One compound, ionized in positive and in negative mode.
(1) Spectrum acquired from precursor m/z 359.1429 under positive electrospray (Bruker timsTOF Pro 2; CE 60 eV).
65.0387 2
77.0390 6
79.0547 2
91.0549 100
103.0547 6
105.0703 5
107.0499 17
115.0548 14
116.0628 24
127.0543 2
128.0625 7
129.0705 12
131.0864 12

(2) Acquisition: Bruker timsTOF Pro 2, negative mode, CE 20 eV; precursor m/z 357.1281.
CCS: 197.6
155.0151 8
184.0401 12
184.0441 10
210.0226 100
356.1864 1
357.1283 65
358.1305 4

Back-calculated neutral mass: 358.1356 from 359.1429 as [M+H]+, 358.1354 from 357.1281 as [M-H]-.
What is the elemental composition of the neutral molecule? C19H22N2O3S
Determine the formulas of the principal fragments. from the [M-H]- precursor, 210.0226 C9H8NO3S-, 184.0441 C8H10NO2S-
What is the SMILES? CS(=O)(=O)c1ccc(CNC(=O)NC2CC(c3ccccc3)C2)cc1
